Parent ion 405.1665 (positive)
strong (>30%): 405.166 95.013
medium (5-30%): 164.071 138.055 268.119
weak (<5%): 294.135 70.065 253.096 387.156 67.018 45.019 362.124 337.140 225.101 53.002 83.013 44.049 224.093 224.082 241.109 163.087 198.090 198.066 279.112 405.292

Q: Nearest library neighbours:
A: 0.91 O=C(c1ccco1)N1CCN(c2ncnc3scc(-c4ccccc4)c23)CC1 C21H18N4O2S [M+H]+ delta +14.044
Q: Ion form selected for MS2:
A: [M+H]+
Q: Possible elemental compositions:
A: C12H30FN6O2PS2 (-0.3 ppm), C13H21F5N6O3 (-0.8 ppm), C21H20N6O3 (-1.2 ppm), C10H22F6N6O4 (-3.6 ppm), C12H29ClN6O5S (-4.1 ppm); 74 CHNOPSFCl formulas within 5 ppm
Q: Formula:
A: C21H20N6O3
Q: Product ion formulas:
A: 164.071 C9H10NO2+; 138.055 C7H8NO2+; 95.013 C5H3O2+
Q: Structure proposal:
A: c1cc(-n2ncc3c(N4CCN(C(=O)c5ccco5)CC4)ncnc32)ccc1OC
Q: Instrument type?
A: Orbitrap ID-X, MSn scans merged into one pseudo-MS2
Q: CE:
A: merged NCE 20/40/45/60
